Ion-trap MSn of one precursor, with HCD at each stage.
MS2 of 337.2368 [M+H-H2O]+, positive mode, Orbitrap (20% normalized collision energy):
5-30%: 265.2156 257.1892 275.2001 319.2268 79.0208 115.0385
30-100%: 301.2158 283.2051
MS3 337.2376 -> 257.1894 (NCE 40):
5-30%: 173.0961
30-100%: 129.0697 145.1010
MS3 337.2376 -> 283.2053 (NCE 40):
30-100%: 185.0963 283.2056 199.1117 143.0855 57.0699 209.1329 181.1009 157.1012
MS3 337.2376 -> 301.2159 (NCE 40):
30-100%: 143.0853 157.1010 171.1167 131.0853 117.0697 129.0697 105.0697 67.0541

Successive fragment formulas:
C20H33O4+ -(C2H8O3)-> C18H25O+
C20H33O4+ -(H6O3)-> C20H27O+
C20H33O4+ -(H4O2)-> C20H29O2+
1. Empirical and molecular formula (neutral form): C20H34O5
2. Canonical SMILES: CCCCCC(O)C=CC1C(O)CC(O)C1CC=CCCCC(=O)O
3. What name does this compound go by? (Z)-7-[(1R,3R,5S)-3,5-dihydroxy-2-[(E,3S)-3-hydroxyoct-1-enyl]cyclopentyl]hept-5-enoic acid
4. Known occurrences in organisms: Larix sibirica, Homo sapiens, among others
